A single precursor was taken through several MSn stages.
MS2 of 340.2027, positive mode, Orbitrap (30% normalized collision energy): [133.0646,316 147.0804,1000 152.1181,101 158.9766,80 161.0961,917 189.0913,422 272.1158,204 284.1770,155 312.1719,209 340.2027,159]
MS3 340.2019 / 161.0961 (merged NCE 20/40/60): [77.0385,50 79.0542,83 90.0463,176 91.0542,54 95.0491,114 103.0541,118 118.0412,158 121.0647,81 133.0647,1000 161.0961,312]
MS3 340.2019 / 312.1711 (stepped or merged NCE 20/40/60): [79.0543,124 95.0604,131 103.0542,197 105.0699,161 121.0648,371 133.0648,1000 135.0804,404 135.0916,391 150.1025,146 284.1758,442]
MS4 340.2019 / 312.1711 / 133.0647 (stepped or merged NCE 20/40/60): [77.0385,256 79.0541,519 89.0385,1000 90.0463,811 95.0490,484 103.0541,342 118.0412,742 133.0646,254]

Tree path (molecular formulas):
C20H26N3O2+, minus C9H13N3O gives C11H13O+
C20H26N3O2+, minus C2H4 gives C18H22N3O2+, minus C9H13N3O gives C9H9O+
ADDUCT	[M+H]+
FORMULA	C20H25N3O2
SMILES	c1cc(OC)ccc1C1(C(=O)N2CCC(c3cnn(C)c3)C2)CCC1
